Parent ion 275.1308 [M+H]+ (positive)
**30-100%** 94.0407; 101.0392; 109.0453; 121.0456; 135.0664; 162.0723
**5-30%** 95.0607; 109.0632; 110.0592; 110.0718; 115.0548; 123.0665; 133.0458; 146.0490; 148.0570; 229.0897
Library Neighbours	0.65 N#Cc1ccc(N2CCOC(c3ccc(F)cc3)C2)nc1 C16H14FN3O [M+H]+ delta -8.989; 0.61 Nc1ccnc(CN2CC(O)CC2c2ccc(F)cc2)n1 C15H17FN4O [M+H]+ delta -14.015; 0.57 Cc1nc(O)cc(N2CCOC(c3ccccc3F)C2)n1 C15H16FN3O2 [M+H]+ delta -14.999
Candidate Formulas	C14H15FN4O (+1.9 ppm), C10H20F2O6 (+2.7 ppm), C14H23FS2 (+3.7 ppm), C17H14N4 (+6.1 ppm), C8H17F3N4O3 (-6.4 ppm); 21 CHNOPSFCl formulas within 10 ppm
Formula	C14H15FN4O
Name	4-[2-(4-fluorophenyl)morpholin-4-yl]pyrimidin-2-amine
Smiles	Nc1nccc(N2CCOC(c3ccc(F)cc3)C2)n1
Instrument	Bruker timsTOF Pro 2
Collision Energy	60 eV
